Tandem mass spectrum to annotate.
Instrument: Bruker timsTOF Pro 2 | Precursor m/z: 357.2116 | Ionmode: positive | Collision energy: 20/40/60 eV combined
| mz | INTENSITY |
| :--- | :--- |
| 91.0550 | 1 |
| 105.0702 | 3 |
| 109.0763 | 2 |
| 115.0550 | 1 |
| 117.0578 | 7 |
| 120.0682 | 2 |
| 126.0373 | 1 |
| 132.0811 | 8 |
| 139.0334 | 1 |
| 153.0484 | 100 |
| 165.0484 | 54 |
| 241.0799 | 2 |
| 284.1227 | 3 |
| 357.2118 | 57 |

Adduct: [M+H]+
Neutral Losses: C4H11N (diethylamine) to 284.1227
Formula: C20H28N4S
Smiles: c1cc(CNCc2c(C)nc3sc(C)cn23)ccc1CN(CC)CC
Name: ({4-[(diethylamino)methyl]phenyl}methyl)({2,6-dimethylimidazo[2,1-b][1,3]thiazol-5-yl}methyl)amine
